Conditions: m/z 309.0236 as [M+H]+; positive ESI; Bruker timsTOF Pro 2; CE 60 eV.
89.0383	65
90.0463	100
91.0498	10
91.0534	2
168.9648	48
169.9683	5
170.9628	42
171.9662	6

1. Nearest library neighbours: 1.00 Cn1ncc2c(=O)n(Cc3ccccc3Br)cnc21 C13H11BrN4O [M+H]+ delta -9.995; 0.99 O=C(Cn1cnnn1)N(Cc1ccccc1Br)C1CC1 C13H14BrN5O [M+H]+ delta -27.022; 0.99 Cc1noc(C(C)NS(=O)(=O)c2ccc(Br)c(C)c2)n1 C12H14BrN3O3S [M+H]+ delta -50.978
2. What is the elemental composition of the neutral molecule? C13H13BrN2O2
3. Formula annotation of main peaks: 168.9648 C7H6Br+; 90.0463 C7H6+; 89.0383 C7H5+
4. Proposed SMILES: O=C1CN(C2CC2)C(=O)N1Cc1cccc(Br)c1
5. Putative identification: 3-[(3-bromophenyl)methyl]-1-cyclopropylimidazolidine-2,4-dione
